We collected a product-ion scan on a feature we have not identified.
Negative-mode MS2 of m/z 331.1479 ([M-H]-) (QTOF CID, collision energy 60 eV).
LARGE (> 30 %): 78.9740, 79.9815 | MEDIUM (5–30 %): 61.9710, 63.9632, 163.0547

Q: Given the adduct [M-H]-, what is the neutral mass? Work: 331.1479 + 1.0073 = 332.1552 Da.
52 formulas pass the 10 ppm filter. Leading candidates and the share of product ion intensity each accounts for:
C8H22F2N8O2S -0.8 ppm, 100%
C18H24N2O2S -2.0 ppm, 100%
C19H25O3P +3.1 ppm, 92%
C15H25FN2O3S -5.5 ppm, 100%
C10H25FN4O5S +6.6 ppm, 100%
Tied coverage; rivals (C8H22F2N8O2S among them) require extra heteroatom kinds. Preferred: C18H24N2O2S, -2.0 ppm, RDBE 8.
Working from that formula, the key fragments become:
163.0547 C5H11N2O2S-, loss of C13H12
79.9815 H2NO2S-, loss of C18H21N
78.9740 HNO2S-, loss of C18H22N
63.9632 O2S-, loss of C18H23N2
61.9710 NOS-, loss of C18H23NO
Likely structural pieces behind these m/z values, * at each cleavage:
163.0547 *N1CCC(S(N)(=O)=O)CC1
79.9815 *S(N)(=O)=O
78.9740 *S(N)(=O)=O
With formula C18H24N2O2S, the structure that explains the spectrum is c1cccc2c(CN3CCC(S(N)(=O)=O)CC3)c(CC)ccc12.
